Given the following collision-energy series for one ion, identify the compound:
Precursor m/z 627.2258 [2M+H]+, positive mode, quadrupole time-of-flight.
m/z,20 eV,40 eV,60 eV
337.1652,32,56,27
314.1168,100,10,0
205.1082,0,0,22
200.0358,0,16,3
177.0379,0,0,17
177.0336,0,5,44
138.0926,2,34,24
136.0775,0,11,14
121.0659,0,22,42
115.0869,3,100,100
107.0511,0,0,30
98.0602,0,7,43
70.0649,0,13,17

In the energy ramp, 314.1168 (C13H20N3O4S+) starts as the base peak and 115.0869 (C5H11N2O+) ends as it.
Formula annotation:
C13H19N3O4S
Predicted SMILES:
O=C1CCC(CNS(=O)(=O)N2CCCC2c2ccco2)N1
